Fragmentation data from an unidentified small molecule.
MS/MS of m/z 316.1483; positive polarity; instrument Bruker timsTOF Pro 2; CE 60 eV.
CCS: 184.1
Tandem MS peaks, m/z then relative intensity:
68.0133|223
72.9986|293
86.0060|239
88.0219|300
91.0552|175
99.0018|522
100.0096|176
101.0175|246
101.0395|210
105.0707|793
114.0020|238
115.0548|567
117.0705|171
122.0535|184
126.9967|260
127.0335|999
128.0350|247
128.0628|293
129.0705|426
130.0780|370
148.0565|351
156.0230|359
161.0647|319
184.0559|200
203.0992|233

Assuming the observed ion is [M+H]+, M is 316.1483 - 1.0073 = 315.1410 Da.
Formula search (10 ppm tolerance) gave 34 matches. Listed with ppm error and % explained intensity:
C17H21N3OS +1.6 ppm, 92%
C14H22FN3O2S -2.1 ppm, 94%
C15H23FNO3P +3.4 ppm, 87%
C14H19F2N3O3 +5.0 ppm, 88%
C10H18FN9S +6.5 ppm, 91%
Fragment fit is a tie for C17H21N3OS and C14H22FN3O2S. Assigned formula C17H21N3OS (+1.6 ppm, RDBE 9).
Fragment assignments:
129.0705 C10H9+, loss of C7H13N3OS
127.0335 C5H7N2S+, loss of C12H15NO
115.0548 C9H7+, loss of C8H15N3OS
105.0707 C8H9+, loss of C9H13N3OS
99.0018 C3H3N2S+, loss of C14H19NO
Identified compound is N-ethyl-5-{3-[(2-methylphenyl)methyl]azetidine-1-carbonyl}-1,3-thiazol-2-amine; C17H21N3OS; CCNc1ncc(C(=O)N2CC(Cc3ccccc3C)C2)s1
